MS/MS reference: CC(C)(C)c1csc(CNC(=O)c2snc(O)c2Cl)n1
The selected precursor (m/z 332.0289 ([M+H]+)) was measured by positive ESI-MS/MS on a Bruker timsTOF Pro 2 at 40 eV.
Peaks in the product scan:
Large (>30%): m/z 154.070
Medium (5-30%): m/z 93.071 / 99.027 / 108.082 / 113.043 / 127.058 / 139.046 / 161.942
Small (<5%): m/z 79.055 / 121.089
